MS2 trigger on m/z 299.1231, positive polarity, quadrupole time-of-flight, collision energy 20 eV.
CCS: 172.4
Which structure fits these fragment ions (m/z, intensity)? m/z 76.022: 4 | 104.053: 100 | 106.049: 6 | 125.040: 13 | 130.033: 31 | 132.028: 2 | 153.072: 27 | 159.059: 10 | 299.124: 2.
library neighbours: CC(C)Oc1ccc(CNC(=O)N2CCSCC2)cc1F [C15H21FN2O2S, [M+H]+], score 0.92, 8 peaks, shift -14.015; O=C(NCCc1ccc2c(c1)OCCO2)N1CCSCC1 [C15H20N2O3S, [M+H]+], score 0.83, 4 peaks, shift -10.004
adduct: [M+H]+
formula: C14H19FN2O2S
groups: urea, thioether, benzene ring, aryl fluoride
smiles: Fc1cc(CNC(=O)N2CCSCC2)ccc1OCC
